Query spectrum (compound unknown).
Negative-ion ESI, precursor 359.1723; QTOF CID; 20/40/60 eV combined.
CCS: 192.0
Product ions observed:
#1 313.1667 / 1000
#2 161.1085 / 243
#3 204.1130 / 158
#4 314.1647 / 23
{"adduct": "[M+HCOO]-", "neutral_mass": "314.1743", "precursor_ion": "C18H23N4O4-", "fragments": "313.1667 C17H21N4O2-, 204.1130 C11H14N3O-, 161.1085 C10H13N2-", "neutral_losses": "CH2O2 (formic acid from the adduct) to 313.1667", "formula": "C17H22N4O2", "rdbe": "9", "groups": "aniline nitrogen; urea; benzene ring; piperazine", "smiles": "Cc1noc(C)c1CNC(=O)N1CCN(c2ccccc2)CC1"}
